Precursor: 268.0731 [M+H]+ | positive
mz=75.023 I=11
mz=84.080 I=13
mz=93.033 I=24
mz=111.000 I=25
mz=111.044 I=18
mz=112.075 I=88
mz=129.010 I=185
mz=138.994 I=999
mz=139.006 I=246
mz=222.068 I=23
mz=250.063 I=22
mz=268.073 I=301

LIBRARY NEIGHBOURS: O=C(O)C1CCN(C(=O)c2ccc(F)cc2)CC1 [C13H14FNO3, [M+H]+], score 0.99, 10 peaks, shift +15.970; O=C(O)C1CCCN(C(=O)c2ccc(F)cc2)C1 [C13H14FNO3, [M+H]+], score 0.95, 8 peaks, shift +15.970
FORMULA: C13H14ClNO3
FRAGMENTS: 138.994 C7H4ClO+, 112.075 C6H10NO+
SMILES: O=C(O)C1CCN(C(=O)c2ccc(Cl)cc2)CC1
INSTRUMENT: Orbitrap ID-X
COLLISION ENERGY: stepped or merged NCE 20/30/60
